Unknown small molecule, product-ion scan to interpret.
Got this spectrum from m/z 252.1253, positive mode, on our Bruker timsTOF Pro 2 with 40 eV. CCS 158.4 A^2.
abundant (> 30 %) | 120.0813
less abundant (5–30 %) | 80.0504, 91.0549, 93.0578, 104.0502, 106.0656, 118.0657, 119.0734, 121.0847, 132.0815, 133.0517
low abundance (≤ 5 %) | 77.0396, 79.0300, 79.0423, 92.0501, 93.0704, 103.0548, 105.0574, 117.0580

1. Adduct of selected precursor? [M+H]+
2. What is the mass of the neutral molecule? 251.1171
3. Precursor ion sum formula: C14H14N5+
4. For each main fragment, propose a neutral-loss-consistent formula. 133.0517 C6H5N4+, 120.0813 C8H10N+, 119.0734 C8H9N+, 118.0657 C8H8N+, 93.0578 C6H7N+
5. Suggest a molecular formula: C14H13N5
6. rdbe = 11
7. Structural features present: aniline nitrogen, nitrile, pyridine, pyrrolidine
8. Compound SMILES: N#Cc1nccnc1N1CCC(c2ccncc2)C1
